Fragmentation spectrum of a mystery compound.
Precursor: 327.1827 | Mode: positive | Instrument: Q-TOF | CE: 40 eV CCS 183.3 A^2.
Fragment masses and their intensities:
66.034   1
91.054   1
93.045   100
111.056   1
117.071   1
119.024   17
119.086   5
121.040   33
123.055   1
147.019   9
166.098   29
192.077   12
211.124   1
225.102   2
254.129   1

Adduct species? [M+H]+. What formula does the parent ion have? C18H23N4O2+. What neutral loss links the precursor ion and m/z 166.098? C10H11NO. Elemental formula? C18H22N4O2. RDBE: 10. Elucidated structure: c1(NC(=O)NCc2ccccc2CC)ccnc(C(=O)N(C)C)c1.
